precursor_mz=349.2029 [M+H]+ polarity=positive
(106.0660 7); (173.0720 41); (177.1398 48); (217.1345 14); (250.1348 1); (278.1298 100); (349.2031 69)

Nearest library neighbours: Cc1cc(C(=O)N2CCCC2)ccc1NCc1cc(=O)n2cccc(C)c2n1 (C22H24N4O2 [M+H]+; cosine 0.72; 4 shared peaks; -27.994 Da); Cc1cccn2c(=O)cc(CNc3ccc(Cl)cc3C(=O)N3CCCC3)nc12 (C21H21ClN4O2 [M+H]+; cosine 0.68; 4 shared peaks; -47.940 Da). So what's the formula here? C21H24N4O. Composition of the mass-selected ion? C21H25N4O+. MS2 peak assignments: 278.1298 C17H16N3O+, 217.1345 C13H17N2O+, 177.1398 C11H17N2+, 173.0720 C10H9N2O+, 106.0660 C7H8N+. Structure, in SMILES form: c1cccc(CN2CCCC2)c1NC(=O)Cn1c(C)nc2ccccc21. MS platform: Bruker timsTOF Pro 2. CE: 20 eV. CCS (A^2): 180.8.
